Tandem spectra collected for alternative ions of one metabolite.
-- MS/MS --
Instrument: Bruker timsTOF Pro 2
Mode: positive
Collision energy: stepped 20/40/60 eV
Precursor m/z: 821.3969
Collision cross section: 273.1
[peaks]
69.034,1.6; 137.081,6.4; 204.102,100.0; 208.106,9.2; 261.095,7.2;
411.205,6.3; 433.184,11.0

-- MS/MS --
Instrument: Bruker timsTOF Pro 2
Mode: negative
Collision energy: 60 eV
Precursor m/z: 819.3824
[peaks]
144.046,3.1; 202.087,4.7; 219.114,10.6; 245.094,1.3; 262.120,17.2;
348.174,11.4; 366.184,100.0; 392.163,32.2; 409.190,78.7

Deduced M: 410.1948 from 821.3969 as [2M+H]+, 410.1948 from 819.3824 as [2M-H]-.
Which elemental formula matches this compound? C22H26N4O4
Q: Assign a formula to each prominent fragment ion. from the [2M-H]- precursor, 366.184 C21H24N3O3-; 348.174 C21H22N3O2-; 262.120 C13H16N3O3-; 219.114 C12H15N2O2-; 202.087 C12H12NO2-
Any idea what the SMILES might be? O1c2cc(C(C)NC(=O)NCc3ccc(CC(N)=O)cc3)ccc2NC(=O)C1CC
Identify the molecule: 2-{4-[({[1-(2-ethyl-3-oxo-3,4-dihydro-2H-1,4-benzoxazin-7-yl)ethyl]carbamoyl}amino)methyl]phenyl}acetamide
